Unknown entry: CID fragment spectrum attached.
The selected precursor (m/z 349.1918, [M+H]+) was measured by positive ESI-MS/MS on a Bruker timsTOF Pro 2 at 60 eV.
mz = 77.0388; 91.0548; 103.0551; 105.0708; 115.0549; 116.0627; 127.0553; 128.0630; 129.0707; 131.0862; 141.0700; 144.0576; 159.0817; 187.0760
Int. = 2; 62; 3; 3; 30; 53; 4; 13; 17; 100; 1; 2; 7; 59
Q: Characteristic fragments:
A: 91.0548 = benzyl/tropylium
Q: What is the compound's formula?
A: C22H24N2O2
Q: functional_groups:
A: amide, primary amine, benzene ring, pyrrolidine, furan
Q: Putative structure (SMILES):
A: Cc1ccc(C)c2c(C)c(C(=O)N3CC(N)C(c4ccccc4)C3)oc12
Q: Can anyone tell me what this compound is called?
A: (3S,4R)-4-phenyl-1-(3,4,7-trimethyl-1-benzofuran-2-carbonyl)pyrrolidin-3-amine
